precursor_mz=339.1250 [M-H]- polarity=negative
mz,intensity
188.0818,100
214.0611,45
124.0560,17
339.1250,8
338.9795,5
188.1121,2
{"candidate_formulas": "C15H23F3O3S (+0.8 ppm), C21H24S2 (+1.0 ppm), C13H20N6O3S (+1.5 ppm), C10H21FN6O4S (-1.8 ppm), C18H17FN4O2 (-3.8 ppm); 30 CHNOPSFCl formulas within 5 ppm", "formula": "C18H17FN4O2", "fragments": "214.0611 C11H8N3O2-, 188.0818 C10H10N3O-, 124.0560 C7H7FN-", "smiles": "Cc1ccn2c(=O)c(NC(=O)Nc3ccc(C)c(F)c3)c(C)nc2c1", "instrument": "Orbitrap ID-X", "collision_energy": "NCE 15%"}
